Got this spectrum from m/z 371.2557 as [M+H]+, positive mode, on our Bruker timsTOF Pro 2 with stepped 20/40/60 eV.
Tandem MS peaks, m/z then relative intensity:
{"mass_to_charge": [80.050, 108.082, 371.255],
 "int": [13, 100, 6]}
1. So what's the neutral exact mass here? 370.2481
2. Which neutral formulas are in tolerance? C12H32ClFN10 (+0.1 ppm), C20H30N6O (+0.8 ppm), C19H34F4O2 (-2.9 ppm), C24H34O3 (-6.4 ppm), C15H36FN4O3P (-6.7 ppm); 29 CHNOPSFCl formulas within 10 ppm
3. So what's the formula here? C20H30N6O
4. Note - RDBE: 9
5. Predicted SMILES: CCn1ccc(CNC2CCN(c3nc(C(=O)N(C)C)nc(C)c3C)C2)c1
